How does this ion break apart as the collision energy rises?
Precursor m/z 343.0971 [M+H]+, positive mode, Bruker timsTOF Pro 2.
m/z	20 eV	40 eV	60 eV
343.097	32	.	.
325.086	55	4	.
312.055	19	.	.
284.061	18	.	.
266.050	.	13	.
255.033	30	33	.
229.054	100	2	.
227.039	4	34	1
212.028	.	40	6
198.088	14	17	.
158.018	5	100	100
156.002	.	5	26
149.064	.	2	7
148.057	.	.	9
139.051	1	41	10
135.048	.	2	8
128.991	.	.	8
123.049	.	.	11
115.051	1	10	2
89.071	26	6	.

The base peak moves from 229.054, C10H11ClFN2O+, at the lowest energy to 158.018, C7H6ClFN+, at the highest.
FRAGMENTS: 325.086 C14H15ClFN4O2+; 312.055 C13H12ClFN3O3+; 284.061 C12H12ClFN3O2+; 266.050 C12H10ClFN3O+; 255.033 C11H9ClFN2O2+; 229.054 C10H11ClFN2O+; 227.039 C10H9ClFN2O+; 212.028 C10H8ClFNO+
FORMULA: C14H16ClFN4O3
SMILES: CNC(=O)CNC(=O)NC1CCN(c2ccc(F)c(Cl)c2)C1=O
